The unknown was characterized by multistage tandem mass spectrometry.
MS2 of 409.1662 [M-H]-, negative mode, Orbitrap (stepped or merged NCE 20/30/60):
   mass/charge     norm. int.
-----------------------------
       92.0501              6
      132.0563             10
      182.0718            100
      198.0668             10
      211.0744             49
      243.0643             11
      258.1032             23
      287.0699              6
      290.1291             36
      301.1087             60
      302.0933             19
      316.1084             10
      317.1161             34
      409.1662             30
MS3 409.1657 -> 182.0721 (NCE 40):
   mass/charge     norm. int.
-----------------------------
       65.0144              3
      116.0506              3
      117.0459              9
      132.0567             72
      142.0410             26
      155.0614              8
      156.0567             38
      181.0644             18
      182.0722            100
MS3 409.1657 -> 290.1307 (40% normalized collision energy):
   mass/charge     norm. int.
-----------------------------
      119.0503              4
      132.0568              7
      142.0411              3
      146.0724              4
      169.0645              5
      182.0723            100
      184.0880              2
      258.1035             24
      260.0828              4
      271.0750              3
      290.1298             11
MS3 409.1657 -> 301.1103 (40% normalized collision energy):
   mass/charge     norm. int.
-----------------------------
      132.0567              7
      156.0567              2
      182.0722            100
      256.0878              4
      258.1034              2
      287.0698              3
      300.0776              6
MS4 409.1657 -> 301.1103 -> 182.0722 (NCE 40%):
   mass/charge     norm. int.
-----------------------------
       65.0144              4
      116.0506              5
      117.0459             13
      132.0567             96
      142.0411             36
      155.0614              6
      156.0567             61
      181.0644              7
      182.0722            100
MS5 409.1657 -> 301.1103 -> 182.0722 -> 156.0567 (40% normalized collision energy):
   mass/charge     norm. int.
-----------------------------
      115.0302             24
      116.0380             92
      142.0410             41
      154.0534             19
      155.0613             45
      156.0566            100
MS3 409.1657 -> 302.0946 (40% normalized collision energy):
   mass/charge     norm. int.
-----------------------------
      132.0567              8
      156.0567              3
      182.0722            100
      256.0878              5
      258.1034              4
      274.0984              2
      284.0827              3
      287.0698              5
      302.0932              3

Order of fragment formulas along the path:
C25H21N4O2- -(C14H13NO2)-> C11H8N3-
C25H21N4O2- -(C7H5NO)-> C18H16N3O-
C25H21N4O2- -(C7H8O)-> C18H13N4O- -(C7H5NO)-> C11H8N3- -(C2H2)-> C9H6N3-
C25H21N4O2- -(C7H9N)-> C18H12N3O2-
What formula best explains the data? C25H22N4O2. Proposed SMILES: COc1ccccc1C1C(C(=O)Nc2ccccc2)=C(C)Nc2nc3ccccc3n21.
